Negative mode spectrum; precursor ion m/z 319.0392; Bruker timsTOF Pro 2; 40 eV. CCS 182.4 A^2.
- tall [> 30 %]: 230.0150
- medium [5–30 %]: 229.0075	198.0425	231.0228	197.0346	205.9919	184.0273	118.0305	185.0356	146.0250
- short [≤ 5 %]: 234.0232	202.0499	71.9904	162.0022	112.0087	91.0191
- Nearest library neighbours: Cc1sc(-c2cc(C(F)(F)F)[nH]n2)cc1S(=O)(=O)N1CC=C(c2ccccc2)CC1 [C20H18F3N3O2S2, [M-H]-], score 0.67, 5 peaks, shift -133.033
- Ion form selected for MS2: [M-H]-
- What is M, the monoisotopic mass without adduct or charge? 320.0467
- Candidate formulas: C14H12N2O5S (-0.7 ppm), C17H8F4O2 (+1.4 ppm), C14H9F5O3 (-2.2 ppm), C7H18ClN4O4PS (-3.2 ppm), C15H8N6OS (-4.9 ppm); 95 CHNOPSFCl formulas within 10 ppm
- What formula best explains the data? C14H12N2O5S
- Which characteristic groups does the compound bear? carboxylic acid; amide; benzene ring; thiazole
- Molecule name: 2-{[(2,3-dihydro-1,4-benzodioxin-5-yl)formamido]methyl}-1,3-thiazole-4-carboxylic acid
- Annotation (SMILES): O=C(O)c1csc(CNC(=O)c2cccc3c2OCCO3)n1
